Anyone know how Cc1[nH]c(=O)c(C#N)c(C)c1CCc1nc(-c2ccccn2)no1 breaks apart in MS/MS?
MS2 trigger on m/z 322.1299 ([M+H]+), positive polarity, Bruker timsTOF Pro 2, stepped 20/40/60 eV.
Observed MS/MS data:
strong (>30%): 322.1306 [C17H16N5O2+] 161.0708 [C9H9N2O+]
medium (5-30%): 162.0689 133.0765 [C8H9N2+] 120.0559 [C6H6N3+] 116.0500 [C8H6N+] 105.0453 [C6H5N2+] 78.0349 [C5H4N+]
weak (<5%): 119.0608 [C7H7N2+] 106.0655 [C7H8N+] 92.0500 [C6H6N+]
